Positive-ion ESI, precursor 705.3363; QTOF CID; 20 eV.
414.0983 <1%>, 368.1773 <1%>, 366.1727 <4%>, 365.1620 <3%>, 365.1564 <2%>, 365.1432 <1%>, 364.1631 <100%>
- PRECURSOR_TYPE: [2M+Na]+
- Mass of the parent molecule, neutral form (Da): 341.1739
- Identify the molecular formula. C19H23N3O3
- Deduce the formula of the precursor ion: C38H46N6NaO6+
- Label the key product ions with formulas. 364.1631 C19H23N3NaO3+
- Equivalents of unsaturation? 10
